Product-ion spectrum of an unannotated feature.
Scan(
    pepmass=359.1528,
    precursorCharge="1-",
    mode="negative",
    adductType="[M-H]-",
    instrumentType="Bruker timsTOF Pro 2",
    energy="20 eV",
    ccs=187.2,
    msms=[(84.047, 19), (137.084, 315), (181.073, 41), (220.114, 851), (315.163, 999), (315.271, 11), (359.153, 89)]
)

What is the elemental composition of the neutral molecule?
C18H21FN4O3
In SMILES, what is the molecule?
Cc1nnc2n1CC(C(=O)O)N(C(=O)CC(C)Cc1cccc(F)c1)C2
Proposed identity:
7-[4-(3-fluorophenyl)-3-methylbutanoyl]-3-methyl-5H,6H,7H,8H-[1,2,4]triazolo[4,3-a]pyrazine-6-carboxylic acid
